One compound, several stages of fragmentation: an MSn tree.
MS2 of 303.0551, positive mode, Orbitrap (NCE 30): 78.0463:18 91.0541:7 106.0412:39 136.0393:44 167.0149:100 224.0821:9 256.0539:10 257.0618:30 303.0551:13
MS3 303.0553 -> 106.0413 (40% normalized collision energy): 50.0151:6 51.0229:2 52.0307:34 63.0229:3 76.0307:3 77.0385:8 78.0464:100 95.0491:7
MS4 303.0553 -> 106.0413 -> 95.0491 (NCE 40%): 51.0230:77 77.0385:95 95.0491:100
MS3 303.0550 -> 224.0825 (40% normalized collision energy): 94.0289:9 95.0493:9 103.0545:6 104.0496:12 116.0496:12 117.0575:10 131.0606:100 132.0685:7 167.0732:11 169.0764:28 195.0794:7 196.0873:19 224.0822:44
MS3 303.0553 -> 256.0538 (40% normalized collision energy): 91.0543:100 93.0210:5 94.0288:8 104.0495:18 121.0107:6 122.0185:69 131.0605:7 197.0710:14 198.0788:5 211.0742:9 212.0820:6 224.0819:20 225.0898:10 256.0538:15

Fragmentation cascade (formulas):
C13H11N4O3S+ -(C6H5N4O2S)-> C7H6O+
C13H11N4O3S+ -(HNO2)-> C13H10N3OS+
1. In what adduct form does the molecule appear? [M+H]+
2. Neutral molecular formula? C13H10N4O3S
3. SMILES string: O=[N+]([O-])c1ccc(CSc2n[nH]c(-c3ccco3)n2)cc1
